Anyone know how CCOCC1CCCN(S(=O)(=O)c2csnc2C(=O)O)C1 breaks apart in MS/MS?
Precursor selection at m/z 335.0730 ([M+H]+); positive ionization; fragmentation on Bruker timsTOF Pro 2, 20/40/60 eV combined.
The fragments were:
**High [over 30%]** 190.995, 245.042, 335.074
**Mid [5 to 30%]** 81.071, 82.066, 96.081, 97.089, 98.097, 114.092, 147.953, 191.943, 202.959, 234.985, 271.020, 289.032, 291.084
